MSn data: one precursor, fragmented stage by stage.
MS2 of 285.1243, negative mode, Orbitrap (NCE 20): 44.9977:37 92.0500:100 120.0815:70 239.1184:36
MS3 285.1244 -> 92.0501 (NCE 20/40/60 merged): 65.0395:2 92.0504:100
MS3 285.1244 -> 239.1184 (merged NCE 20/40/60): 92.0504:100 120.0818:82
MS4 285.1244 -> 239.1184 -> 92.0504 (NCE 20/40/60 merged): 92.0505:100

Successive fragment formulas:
C16H17N2O3- -(C10H11NO3)-> C6H6N-
C16H17N2O3- -(CH2O2)-> C15H15N2O- -(C9H9NO)-> C6H6N-
Adduct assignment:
[M+HCOO]-
What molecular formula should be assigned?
C15H16N2O
What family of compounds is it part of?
N-phenylureas
2D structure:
CCc1ccc(NC(=O)Nc2ccccc2)cc1
Identity:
INH14
